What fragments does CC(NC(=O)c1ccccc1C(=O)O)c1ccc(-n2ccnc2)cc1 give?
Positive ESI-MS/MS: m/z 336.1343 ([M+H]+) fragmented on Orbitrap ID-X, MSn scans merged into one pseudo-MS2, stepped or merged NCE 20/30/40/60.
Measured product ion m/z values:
69.0445	157	C3H5N2+
104.0493	121	C7H6N+
105.0571	379	C7H7N+
115.0541	138
117.0697	181
144.0806	167
156.0680	129	C10H8N2+
171.0917	907	C11H11N2+
172.0866	124	C10H10N3+
173.0946	363	C10H11N3+
188.1181	898	C11H14N3+
336.1344	999	C19H18N3O3+
